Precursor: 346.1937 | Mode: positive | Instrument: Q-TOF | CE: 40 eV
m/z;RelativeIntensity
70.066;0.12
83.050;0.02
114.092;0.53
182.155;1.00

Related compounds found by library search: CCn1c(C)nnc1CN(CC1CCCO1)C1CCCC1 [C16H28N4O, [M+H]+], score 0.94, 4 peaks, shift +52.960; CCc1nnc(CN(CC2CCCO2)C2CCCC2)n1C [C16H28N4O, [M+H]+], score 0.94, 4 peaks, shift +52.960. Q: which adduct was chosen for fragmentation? [M+H]+. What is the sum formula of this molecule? C19H24FN3O2. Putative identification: N-{[3-(2-fluorophenyl)-1,2,4-oxadiazol-5-yl]methyl}-N-[(oxolan-2-yl)methyl]cyclopentanamine. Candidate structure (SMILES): Fc1ccccc1-c1noc(CN(CC2CCCO2)C2CCCC2)n1.
